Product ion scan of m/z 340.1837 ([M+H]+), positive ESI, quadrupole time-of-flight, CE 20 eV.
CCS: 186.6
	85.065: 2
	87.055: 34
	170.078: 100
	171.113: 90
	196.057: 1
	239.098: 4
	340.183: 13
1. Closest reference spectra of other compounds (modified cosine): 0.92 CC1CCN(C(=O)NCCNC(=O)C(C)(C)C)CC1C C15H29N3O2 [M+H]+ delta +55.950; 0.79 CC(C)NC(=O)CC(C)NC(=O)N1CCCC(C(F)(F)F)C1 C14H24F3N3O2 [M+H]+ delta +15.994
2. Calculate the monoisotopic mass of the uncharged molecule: 339.1758
3. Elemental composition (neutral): C17H23F2N3O2
4. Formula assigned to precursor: C17H24F2N3O2+
5. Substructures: amide, urea, benzene ring, aryl fluoride
6. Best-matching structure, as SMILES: CC(C)(C)C(=O)NCCNC(=O)N1CCc2c(F)ccc(F)c2C1
7. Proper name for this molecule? N-{2-[(5,8-difluoro-1,2,3,4-tetrahydroisoquinoline-2-carbonyl)amino]ethyl}-2,2-dimethylpropanamide
